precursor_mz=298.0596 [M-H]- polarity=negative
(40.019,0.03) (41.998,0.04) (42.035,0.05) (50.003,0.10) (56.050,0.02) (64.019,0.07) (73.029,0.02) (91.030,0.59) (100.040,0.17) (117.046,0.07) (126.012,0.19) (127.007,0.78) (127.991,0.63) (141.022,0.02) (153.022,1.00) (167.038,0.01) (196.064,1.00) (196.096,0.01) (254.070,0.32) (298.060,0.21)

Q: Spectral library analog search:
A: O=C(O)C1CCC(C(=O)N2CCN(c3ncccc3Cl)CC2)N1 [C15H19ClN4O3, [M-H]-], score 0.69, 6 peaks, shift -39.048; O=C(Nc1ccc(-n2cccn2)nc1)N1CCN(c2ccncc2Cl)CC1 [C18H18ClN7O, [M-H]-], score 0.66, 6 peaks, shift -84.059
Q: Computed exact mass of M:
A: 299.0673
Q: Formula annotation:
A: C12H14ClN3O4
Q: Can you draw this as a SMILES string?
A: O=C(O)c1cnc(N2CCN(C(=O)CO)CC2)c(Cl)c1
Q: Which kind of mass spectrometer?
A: Orbitrap ID-X, MSn scans merged into one pseudo-MS2
Q: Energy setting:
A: NCE 20/30/40/60 merged
